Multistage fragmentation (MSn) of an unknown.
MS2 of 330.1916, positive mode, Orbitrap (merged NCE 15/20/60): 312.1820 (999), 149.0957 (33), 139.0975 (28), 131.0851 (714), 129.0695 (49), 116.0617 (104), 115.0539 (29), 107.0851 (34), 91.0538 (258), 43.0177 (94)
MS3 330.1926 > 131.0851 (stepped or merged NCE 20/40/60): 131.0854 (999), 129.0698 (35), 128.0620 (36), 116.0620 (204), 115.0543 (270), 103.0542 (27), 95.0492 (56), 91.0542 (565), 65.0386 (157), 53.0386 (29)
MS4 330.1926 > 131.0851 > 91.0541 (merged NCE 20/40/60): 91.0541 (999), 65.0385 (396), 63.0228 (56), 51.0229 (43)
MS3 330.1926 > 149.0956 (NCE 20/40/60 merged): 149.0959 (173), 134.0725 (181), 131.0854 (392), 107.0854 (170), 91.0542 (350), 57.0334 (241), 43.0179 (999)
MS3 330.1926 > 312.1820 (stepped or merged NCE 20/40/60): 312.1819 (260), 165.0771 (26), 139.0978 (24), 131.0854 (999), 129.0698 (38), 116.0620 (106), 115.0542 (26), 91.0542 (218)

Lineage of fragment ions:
C17H24N5O2+ -(C7H13N5O2)-> C10H11+ -(C3H4)-> C7H7+
C17H24N5O2+ -(C7H11N5O)-> C10H13O+
C17H24N5O2+ -(H2O)-> C17H22N5O+
Q: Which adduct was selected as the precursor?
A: [M+H]+
Q: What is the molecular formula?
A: C17H23N5O2
Q: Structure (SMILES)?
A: Cc1nc2n(n1)CCN(C(=O)NCc1ccc(C(C)(C)O)cc1)C2
